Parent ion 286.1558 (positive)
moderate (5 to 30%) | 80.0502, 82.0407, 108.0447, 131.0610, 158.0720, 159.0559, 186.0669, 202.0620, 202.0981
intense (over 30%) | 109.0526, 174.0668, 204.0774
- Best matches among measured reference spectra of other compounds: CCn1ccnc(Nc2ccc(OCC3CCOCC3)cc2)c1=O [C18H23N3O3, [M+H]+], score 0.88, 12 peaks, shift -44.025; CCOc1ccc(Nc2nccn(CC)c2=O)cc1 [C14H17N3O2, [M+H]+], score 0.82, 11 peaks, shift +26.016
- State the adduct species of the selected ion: [M+H]+
- Possible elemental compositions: C9H19N9S (+0.4 ppm), C7H21FN7O2P (+2.4 ppm), C16H19N3O2 (+2.8 ppm), C15H24ClNO2 (-3.6 ppm), C11H20ClN7 (+5.8 ppm); 21 CHNOPSFCl formulas within 10 ppm
- Chemical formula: C16H19N3O2
- Connectivity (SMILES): c1cc(OCC2CC2)ccc1Nc1nccn(CC)c1=O
- Instrument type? Bruker timsTOF Pro 2
- Collision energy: 60 eV
- Collision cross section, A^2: 176.1
